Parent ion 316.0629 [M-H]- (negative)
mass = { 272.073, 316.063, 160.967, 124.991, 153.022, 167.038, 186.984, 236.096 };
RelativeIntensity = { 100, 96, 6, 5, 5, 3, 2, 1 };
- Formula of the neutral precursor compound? C13H17Cl2N3O2
- Key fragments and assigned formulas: 272.073 C12H16Cl2N3-, 167.038 C8H8ClN2-, 160.967 C5H3Cl2N2-, 153.022 C7H6ClN2-, 124.991 C5H2ClN2-
- Tentative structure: CCC(C(=O)O)N1CCN(c2ncc(Cl)cc2Cl)CC1
- MS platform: Bruker timsTOF Pro 2
- Collision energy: 20/40/60 eV combined
- Collision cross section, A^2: 177.8
